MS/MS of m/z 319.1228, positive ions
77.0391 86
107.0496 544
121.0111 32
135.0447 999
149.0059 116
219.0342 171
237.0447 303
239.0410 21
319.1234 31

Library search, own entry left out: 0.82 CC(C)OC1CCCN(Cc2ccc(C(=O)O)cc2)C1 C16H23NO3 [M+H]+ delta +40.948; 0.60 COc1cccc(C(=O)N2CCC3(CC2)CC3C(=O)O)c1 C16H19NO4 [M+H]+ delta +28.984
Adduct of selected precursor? [M+H]+
Proposed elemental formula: C15H18N4O2S
Double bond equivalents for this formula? 9
Molecule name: 4-{[(1-cyclohexyl-1H-1,2,3,4-tetrazol-5-yl)sulfanyl]methyl}benzoic acid
Deduced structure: O=C(O)c1ccc(CSc2nnnn2C2CCCCC2)cc1
MS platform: Bruker timsTOF Pro 2
CE: 20/40/60 eV combined
Collision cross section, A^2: 176.4
